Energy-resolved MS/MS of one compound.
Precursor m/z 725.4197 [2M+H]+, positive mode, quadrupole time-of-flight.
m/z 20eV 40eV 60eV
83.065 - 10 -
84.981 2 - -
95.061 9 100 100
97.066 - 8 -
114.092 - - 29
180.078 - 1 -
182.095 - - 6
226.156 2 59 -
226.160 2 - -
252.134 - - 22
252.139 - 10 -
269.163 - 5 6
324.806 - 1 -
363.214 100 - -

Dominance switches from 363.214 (C17H27N6O3+) to 95.061 (C5H7N2+) across the collision energy range.
1. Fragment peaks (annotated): 363.214 C17H27N6O3+, 252.134 C12H18N3O3+, 226.156 C11H20N3O2+, 114.092 C6H12NO+, 95.061 C5H7N2+
2. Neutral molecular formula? C17H26N6O3
3. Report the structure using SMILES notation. Cc1n[nH]cc1CNC(=O)NC(c1nc(C(C)C)no1)C1CCOCC1
